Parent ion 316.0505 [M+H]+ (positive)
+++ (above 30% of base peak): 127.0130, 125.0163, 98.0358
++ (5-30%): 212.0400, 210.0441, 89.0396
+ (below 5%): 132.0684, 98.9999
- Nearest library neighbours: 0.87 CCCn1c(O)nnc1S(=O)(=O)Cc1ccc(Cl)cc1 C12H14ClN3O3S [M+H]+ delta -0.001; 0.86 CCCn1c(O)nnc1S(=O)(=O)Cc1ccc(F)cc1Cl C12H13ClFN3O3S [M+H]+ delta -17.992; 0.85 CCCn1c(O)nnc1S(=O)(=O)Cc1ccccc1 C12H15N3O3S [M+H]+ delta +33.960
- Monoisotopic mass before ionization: 315.0444
- From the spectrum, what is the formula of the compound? C12H14ClN3O3S
- Double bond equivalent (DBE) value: 7
- Resolved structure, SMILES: CCCn1c(O)nnc1S(=O)(=O)Cc1cccc(Cl)c1
- Name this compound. 5-[(3-chlorophenyl)methanesulfonyl]-4-propyl-4H-1,2,4-triazol-3-ol
- MS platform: Bruker timsTOF Pro 2
- Which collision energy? 40 eV
- Collision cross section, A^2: 162.8
